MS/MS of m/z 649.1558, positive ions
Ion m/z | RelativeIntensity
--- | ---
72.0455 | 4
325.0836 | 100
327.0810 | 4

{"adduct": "[2M+H]+", "neutral_mass": "324.0755", "formula": "C12H15F3N2O3S", "precursor_ion": "C24H31F6N4O6S2+", "smiles": "CN(C)C(=O)NCc1cc(C(F)(F)F)cc(S(C)(=O)=O)c1", "name": "1-{[3-methanesulfonyl-5-(trifluoromethyl)phenyl]methyl}-3,3-dimethylurea", "instrument": "Bruker timsTOF Pro 2", "collision_energy": "20/40/60 eV combined", "ccs": "222.0"}
